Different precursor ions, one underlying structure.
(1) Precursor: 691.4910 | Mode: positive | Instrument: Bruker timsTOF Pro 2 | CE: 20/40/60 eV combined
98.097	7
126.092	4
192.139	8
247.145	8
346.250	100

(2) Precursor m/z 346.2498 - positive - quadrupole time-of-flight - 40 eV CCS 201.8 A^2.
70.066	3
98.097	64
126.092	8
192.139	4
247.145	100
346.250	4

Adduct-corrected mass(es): 345.2419 from 691.4910 as [2M+H]+; 345.2425 from 346.2498 as [M+H]+.
Formula: C20H31N3O2
Fragments: from the [2M+H]+ precursor, 346.250 C20H32N3O2+, 247.145 C14H19N2O2+, 192.139 C12H18NO+, 126.092 C7H12NO+, 98.097 C6H12N+
Smiles: CCC1CCN(C(=O)NCc2ccc(OC3CCN(C)CC3)cc2)C1
